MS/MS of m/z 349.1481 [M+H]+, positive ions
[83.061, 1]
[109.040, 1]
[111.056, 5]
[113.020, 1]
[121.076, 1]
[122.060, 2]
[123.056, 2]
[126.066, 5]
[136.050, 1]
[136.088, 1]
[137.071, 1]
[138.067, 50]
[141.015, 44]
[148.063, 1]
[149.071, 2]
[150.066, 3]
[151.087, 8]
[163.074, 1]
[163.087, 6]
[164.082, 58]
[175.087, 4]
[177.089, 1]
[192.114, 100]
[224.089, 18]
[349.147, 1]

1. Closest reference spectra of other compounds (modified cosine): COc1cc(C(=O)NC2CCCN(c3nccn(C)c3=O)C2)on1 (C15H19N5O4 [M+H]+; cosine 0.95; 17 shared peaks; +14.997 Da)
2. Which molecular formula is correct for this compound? C17H18F2N4O2
3. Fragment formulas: 224.089 C12H12F2NO+; 164.082 C8H10N3O+; 151.087 C8H11N2O+; 141.015 C7H3F2O+; 138.067 C6H8N3O+
4. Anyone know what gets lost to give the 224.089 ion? C5H7N3O
5. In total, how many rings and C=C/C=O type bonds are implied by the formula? 10
6. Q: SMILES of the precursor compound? Cn1ccnc(N2CCCC(NC(=O)c3cccc(F)c3F)C2)c1=O
7. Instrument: Bruker timsTOF Pro 2
8. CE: 40 eV
9. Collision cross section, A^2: 176.7
